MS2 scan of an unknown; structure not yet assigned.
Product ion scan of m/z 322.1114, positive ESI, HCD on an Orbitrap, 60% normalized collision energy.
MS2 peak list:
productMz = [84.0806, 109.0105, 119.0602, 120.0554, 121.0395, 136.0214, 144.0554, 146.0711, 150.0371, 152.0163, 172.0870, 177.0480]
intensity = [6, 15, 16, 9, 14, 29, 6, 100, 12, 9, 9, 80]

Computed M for [M+H]+: 322.1114 - 1.0073 = 321.1041
Q: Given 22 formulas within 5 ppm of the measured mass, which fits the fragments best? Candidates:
C16H17ClFN3O -0.9 ppm, 79%
C17H15N5S -2.2 ppm, 93%
C11H14F3N5O3 -2.3 ppm, 74%
The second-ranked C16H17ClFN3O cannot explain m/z 136.0214, whereas C17H15N5S assigns it as C7H6NS+.
Fragment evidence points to C17H15N5S; deviation -2.2 ppm, 13 rings plus double bonds.
How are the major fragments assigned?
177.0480 C9H9N2S+, loss of C8H7N3
172.0870 C10H10N3+, loss of C7H6N2S
146.0711 C8H8N3+, loss of C9H8N2S
144.0554 C8H6N3+, loss of C9H10N2S
136.0214 C7H6NS+, loss of C10H10N4
120.0554 C6H6N3+, loss of C11H10N2S
119.0602 C7H7N2+, loss of C10H9N3S
Annotated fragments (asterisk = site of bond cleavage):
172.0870 *CCN(CC*)c1cccc(C#N)n1
136.0214 *c1nsc2ccccc12
120.0554 *N(*)c1cccc(C#N)n1
The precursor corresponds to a C17H15N5S species with structure N#Cc1cccc(N2CCN(c3nsc4ccccc34)CC2)n1.
